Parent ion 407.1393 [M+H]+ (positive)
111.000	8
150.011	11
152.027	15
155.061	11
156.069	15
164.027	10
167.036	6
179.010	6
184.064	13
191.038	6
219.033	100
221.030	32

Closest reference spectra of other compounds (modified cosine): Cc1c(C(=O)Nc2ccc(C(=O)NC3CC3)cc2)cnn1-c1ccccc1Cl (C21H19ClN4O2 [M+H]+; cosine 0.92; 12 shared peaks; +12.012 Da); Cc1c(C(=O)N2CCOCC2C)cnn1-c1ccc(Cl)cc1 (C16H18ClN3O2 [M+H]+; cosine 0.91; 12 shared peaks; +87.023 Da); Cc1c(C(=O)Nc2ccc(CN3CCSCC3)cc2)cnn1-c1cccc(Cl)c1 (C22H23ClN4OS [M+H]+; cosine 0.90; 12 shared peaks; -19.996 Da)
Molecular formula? C21H19ClN6O
What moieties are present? amide; benzene ring; pyrazole; aryl chloride
Predicted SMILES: n1(-c2cccc(Cl)c2)ncc(C(=O)Nc2cc(-c3n[nH]c(C)n3)ccc2C)c1C
MS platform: Bruker timsTOF Pro 2
Energy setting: 60 eV
Collision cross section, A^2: 212.1
